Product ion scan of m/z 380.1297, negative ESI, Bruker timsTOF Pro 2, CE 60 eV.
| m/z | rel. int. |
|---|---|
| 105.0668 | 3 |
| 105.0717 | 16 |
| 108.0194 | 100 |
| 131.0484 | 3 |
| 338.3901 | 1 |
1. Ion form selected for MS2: [M+HCOO]-
2. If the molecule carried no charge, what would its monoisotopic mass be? 335.1304
3. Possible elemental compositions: C11H24F2NO6P (+1.7 ppm), C16H21N3O3S (+3.4 ppm), C9H15F6N7 (+6.5 ppm), C8H20ClF2N7O3 (+9.2 ppm); 57 CHNOPSFCl formulas within 10 ppm
4. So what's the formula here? C16H21N3O3S
5. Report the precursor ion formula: C17H22N3O5S-
6. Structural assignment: CCS(=O)(=O)CCn1cc(NC(=O)Cc2ccccc2C)cn1
